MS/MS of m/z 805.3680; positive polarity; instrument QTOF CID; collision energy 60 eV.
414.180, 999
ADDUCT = [2M+Na]+
FORMULA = C23H25N3O3
